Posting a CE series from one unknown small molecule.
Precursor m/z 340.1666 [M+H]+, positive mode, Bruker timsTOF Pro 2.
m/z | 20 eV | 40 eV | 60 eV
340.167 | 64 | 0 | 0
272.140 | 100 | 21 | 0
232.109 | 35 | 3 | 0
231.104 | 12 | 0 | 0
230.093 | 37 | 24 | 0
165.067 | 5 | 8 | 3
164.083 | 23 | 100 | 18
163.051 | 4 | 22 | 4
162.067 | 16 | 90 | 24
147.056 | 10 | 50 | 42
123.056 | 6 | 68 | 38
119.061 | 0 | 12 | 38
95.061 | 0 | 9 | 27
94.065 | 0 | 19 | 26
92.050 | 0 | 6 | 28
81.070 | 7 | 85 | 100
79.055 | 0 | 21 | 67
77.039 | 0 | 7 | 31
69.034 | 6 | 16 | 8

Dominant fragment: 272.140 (C15H18N3O2+) at low energy, 81.070 (C6H9+) at high energy.
Question: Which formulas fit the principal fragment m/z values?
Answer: 272.140 C15H18N3O2+; 232.109 C12H14N3O2+; 230.093 C12H12N3O2+; 164.083 C8H10N3O+; 162.067 C8H8N3O+; 147.056 C8H7N2O+; 123.056 C6H7N2O+; 95.061 C5H7N2+
Question: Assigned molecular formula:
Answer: C19H21N3O3
Question: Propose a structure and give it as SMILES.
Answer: O=C(Nc1ccc(OCc2noc(C3CC3)n2)cc1)C1CC=CCC1
